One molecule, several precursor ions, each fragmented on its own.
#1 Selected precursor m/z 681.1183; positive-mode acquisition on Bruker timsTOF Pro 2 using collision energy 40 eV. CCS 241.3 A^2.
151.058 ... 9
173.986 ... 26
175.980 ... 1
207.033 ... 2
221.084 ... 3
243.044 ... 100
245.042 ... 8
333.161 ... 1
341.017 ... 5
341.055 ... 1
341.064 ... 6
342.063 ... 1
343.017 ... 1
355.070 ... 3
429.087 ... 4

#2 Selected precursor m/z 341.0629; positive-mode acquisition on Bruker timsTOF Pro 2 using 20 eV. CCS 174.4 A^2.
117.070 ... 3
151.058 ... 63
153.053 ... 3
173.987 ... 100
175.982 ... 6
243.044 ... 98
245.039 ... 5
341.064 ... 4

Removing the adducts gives 340.0555 from 681.1183 as [2M+H]+; 340.0556 from 341.0629 as [M+H]+.
{"formula": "C14H16N2O4S2", "fragments": "from the [M+H]+ precursor, 243.044 C9H11N2O4S+; 173.987 C5H4NO4S+; 151.058 C9H11S+", "smiles": "c1(S(N)(=O)=O)cc(C(=O)N2CCCC2c2ccc(C)s2)co1"}
